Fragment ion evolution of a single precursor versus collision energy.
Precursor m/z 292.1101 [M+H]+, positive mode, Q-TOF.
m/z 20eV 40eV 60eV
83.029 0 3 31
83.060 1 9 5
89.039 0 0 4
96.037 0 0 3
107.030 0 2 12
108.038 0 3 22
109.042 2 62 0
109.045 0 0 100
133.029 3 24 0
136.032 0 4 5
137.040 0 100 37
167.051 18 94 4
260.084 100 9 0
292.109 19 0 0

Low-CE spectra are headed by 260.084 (C13H11FN3O2+); high-CE spectra are headed by 109.045 (C7H6F+).
fragments	260.084 C13H11FN3O2+; 167.051 C9H8FO2+; 137.040 C8H6FO+; 133.029 C8H5O2+; 109.045 C7H6F+; 108.038 C7H5F+; 107.030 C7H4F+
formula	C14H14FN3O3
smiles	COC(=O)c1ccc(F)c(CNC(=O)c2ccnn2C)c1
name	methyl 4-fluoro-3-{[(1-methyl-1H-pyrazol-5-yl)formamido]methyl}benzoate
